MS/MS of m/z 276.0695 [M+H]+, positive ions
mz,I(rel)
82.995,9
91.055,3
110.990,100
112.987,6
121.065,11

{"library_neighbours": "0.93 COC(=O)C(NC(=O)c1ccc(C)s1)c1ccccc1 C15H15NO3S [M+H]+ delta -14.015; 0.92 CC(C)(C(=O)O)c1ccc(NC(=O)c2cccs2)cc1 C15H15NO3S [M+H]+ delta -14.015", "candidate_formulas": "C6H15ClFN5O2S (+1.2 ppm), C14H13NO3S (+2.2 ppm), C8H15F2NO5S (-6.1 ppm), C7H13F3N3O3P (-8.9 ppm); 32 CHNOPSFCl formulas within 10 ppm", "formula": "C14H13NO3S", "precursor_ion": "C14H14NO3S+", "diagnostic_ions": "91.055 = benzyl/tropylium", "groups": "ester, amide, methoxy, benzene ring, thiophene", "smiles": "s1ccc(C(=O)NC(C(=O)OC)c2ccccc2)c1", "name": "methyl 2-phenyl-2-[(thiophen-3-yl)formamido]acetate", "instrument": "Bruker timsTOF Pro 2", "collision_energy": "40 eV", "ccs": "158.7"}
